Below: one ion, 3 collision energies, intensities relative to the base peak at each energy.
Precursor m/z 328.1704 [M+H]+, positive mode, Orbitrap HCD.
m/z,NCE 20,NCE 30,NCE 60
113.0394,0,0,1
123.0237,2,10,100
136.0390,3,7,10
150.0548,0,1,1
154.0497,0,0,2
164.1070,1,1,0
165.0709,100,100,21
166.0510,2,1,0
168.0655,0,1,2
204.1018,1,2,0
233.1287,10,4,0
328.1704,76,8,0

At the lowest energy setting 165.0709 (C10H10FO+) is the base peak; at the highest, 123.0237 (C7H4FO+) is.
Fragmentation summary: 165.0709 C10H10FO+; 123.0237 C7H4FO+. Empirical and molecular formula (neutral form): C20H22FNO2. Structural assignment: O=C(CCCN1CCOC(c2ccccc2)C1)c1ccc(F)cc1. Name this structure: 1-(4-fluorophenyl)-4-(2-phenylmorpholin-4-yl)butan-1-one.
